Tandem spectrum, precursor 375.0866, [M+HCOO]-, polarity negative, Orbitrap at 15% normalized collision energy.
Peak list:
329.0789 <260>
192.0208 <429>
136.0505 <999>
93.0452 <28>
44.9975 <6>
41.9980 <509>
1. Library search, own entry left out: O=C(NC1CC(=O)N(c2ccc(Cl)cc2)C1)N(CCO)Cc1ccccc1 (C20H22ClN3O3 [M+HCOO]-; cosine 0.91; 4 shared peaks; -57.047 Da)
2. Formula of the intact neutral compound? C16H15ClN4O2
3. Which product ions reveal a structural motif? 41.9980 = cyanate
4. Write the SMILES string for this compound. O=C(Nc1cccnc1)NC1CC(=O)N(c2ccc(Cl)cc2)C1
